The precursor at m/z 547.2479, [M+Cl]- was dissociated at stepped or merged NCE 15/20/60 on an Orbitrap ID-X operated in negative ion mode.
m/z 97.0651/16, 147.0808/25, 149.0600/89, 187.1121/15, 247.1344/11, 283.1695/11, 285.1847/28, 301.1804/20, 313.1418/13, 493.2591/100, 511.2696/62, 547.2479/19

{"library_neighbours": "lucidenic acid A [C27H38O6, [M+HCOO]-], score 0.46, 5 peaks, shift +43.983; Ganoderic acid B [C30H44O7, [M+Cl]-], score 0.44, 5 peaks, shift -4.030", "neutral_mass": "512.2774", "candidate_formulas": "C23H46ClN2O6P (+0.6 ppm), C30H40O7 (+2.1 ppm), C28H42F2O4S (+2.6 ppm), C26H44F4OS2 (+3.0 ppm); 91 CHNOPSFCl formulas within 5 ppm", "formula": "C30H40O7", "fragments": "511.2696 C30H39O7-; 493.2591 C30H37O6-; 285.1847 C19H25O2-; 149.0600 C9H9O2-; 147.0808 C10H11O-", "np_class": "Terpenoids > Triterpenoids", "name": "Ganoderenic Acid D", "smiles": "CC(=CC(=O)CC(C)C(=O)O)C1CC(=O)C2(C)C3=C(C(=O)CC12C)C1(C)CCC(=O)C(C)(C)C1CC3O", "reported_from": "Ganoderma lucidum, Ganoderma applanatum and others"}
